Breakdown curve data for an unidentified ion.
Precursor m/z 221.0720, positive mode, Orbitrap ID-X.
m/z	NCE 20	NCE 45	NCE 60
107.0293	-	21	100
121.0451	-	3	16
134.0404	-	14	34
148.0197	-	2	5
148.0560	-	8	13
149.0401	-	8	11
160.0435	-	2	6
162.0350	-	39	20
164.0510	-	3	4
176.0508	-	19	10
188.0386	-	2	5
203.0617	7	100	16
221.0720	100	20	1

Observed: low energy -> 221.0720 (C11H10FN2O2+) base peak; high energy -> 107.0293 (C7H4F+) base peak.
What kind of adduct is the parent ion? [M+H]+. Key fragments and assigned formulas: 203.0617 C11H8FN2O+; 107.0293 C7H4F+. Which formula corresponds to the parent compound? C11H9FN2O2. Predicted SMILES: Cn1cncc1-c1cc(F)ccc1C(=O)O.
